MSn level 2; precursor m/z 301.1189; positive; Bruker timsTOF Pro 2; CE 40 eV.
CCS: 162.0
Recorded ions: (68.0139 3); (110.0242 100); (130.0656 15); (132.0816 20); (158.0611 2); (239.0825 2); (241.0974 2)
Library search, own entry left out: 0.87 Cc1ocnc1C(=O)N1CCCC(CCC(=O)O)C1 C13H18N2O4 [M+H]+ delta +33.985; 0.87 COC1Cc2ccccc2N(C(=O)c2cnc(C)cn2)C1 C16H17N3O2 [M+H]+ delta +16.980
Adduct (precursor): [M+H]+
Which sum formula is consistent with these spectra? C16H16N2O4
Q: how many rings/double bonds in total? 10
Which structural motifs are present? carboxylic acid; amide; benzene ring
Structure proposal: Cc1ocnc1C(=O)N1CCC(CC(=O)O)c2ccccc21
Compound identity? 2-[1-(5-methyl-1,3-oxazole-4-carbonyl)-1,2,3,4-tetrahydroquinolin-4-yl]acetic acid
